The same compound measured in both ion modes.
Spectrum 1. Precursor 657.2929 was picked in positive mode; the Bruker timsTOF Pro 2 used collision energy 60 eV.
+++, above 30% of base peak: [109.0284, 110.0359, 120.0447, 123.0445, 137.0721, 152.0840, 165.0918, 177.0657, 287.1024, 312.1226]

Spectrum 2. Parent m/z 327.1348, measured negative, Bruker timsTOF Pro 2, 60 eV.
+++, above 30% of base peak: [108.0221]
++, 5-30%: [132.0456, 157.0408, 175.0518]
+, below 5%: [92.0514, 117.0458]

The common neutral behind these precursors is 328.1428 from 657.2929 as [2M+H]+, 328.1421 from 327.1348 as [M-H]-.
FORMULA: C18H20N2O4
FRAGMENTS: from the [2M+H]+ precursor, 177.0657 C9H9N2O2+; 165.0918 C10H13O2+; 123.0445 C7H7O2+; 120.0447 C7H6NO+; 109.0284 C6H5O2+
SMILES: CCCOc1ccc(OCC(=O)Nc2ccc(C(N)=O)cc2)cc1
